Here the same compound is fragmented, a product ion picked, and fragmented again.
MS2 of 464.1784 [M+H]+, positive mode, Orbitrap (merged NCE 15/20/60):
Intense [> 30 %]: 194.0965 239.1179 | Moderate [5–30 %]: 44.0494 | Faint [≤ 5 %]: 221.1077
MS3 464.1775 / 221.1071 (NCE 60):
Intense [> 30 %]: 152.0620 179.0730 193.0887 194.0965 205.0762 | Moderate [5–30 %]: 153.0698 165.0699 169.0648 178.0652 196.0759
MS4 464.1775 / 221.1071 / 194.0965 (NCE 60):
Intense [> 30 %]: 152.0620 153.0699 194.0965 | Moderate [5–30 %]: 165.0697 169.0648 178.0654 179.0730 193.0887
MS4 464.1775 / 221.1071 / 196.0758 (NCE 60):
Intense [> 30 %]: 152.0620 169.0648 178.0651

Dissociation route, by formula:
C26H24F2N3O3+, minus C11H11F2NO3 gives C15H13N2+, minus CHN gives C14H12N+
Suggest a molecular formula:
C26H23F2N3O3
Which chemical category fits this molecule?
Amino acids, peptides, and analogues
Resolved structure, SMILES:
CC(NC(=O)Cc1cc(F)cc(F)c1)C(=O)NC1C(=O)N(C)c2ccccc2-c2ccccc21
